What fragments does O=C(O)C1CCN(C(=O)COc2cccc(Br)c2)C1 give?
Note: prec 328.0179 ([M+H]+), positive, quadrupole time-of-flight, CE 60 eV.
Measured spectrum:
| m/z | rel. int. |
|---|---|
| 68.0504 | 3 |
| 70.0653 | 8 |
| 75.0236 | 4 |
| 76.0307 | 5 |
| 78.0477 | 11 |
| 82.0661 | 3 |
| 87.0318 | 7 |
| 106.0420 | 3 |
| 110.0609 | 4 |
| 112.0764 | 56 |
| 114.0547 | 6 |
| 128.0712 | 20 |
| 154.9496 | 100 |
| 156.9652 | 3 |
| 184.9594 | 3 |
CCS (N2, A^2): 169.5
